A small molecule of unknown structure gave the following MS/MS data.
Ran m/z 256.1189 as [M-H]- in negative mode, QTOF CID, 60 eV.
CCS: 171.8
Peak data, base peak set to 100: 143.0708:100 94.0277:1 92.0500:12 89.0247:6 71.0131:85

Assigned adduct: [M-H]-. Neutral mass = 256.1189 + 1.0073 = 257.1262 Da.
Elemental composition C12H19NO5 (-0.6 ppm, RDBE 4), picked from 11 formulas within 10 ppm.
Can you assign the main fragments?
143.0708 C7H11O3-, loss of C5H7NO2
92.0500 C6H6N-, loss of C6H12O5
89.0247 C3H5O3-, loss of C9H13NO2
71.0131 C3H3O2-, loss of C9H15NO3
Fragmentation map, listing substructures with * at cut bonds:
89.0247 *OCC(*)C(=O)O
All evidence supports C12H19NO5 with the connectivity CC(OCC1CC1)C(=O)N1CCOCC1C(=O)O.
